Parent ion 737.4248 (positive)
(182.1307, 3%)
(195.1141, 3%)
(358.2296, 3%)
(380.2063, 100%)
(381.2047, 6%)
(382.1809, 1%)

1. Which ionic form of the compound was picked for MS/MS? [2M+Na]+
2. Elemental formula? C19H27N5O2
3. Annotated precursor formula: C38H54N10NaO4+
4. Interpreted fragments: 380.2063 C19H27N5NaO2+
5. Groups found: amide; piperidine; pyrazole
6. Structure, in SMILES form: Cc1nnc(C2CCCN(C(=O)c3cc(C4CCCCC4)n[nH]3)C2C)o1
7. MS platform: Bruker timsTOF Pro 2
8. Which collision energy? 60 eV
9. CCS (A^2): 278.7
